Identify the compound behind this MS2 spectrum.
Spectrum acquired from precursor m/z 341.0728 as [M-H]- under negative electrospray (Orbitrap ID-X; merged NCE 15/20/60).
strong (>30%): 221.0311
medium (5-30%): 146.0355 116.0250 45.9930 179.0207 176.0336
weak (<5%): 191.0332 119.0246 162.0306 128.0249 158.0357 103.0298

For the [M-H]- case the neutral comes to 341.0728 + 1.0073 = 342.0801 Da.
A 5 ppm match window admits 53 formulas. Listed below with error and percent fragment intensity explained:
C13H15FN4O4S +0.8 ppm, 100%
C9H20ClN6O2PS +1.8 ppm, 84%
C9H19F4N2O3PS +3.1 ppm, 96%
C12H14N4O8 -3.2 ppm, 100%
C8H16ClFN8O2S +3.3 ppm, 85%
Rather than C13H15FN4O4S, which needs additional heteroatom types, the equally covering C12H14N4O8 is selected (-3.2 ppm, RDBE 8).
Explained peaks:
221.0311 C8H5N4O4-, loss of C4H8O4
191.0332 C8H5N3O3-, loss of C4H8NO5
179.0207 C6H3N4O3-, loss of C6H10O5
176.0336 C7H4N4O2-, loss of C5H9O6
146.0355 C7H4N3O-, loss of C5H9NO7
116.0250 C6H2N3-, loss of C6H11NO8
45.9930 NO2-, loss of C12H13N3O6
Substructures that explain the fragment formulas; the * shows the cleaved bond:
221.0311 *C(C=O)Nc1ccc([N+](=O)[O-])c2nonc12
179.0207 *Nc1ccc([N+](=O)[O-])c2nonc12
Everything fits 2-NBDG, C12H14N4O8, SMILES O=CC(Nc1ccc([N+](=O)[O-])c2nonc12)C(O)C(O)C(O)CO.
Name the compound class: Organoheterocyclic compounds / Benzoxadiazoles
